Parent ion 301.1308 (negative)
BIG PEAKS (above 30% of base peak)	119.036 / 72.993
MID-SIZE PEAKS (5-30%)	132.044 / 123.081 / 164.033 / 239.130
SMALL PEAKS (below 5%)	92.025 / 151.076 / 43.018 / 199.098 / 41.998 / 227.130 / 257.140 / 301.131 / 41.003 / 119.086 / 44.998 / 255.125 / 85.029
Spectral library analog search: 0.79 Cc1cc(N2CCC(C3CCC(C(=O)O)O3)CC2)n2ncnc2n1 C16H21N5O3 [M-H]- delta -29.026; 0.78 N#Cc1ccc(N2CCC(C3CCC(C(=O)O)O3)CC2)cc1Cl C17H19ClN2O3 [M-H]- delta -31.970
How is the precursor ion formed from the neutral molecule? [M-H]-
What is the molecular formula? C15H18N4O3
Assign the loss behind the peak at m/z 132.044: C9H13O3
What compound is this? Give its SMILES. N#Cc1cncnc1N1CCC(C2CCC(C(=O)O)O2)CC1
MS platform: Orbitrap ID-X
Which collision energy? 45% (normalized)
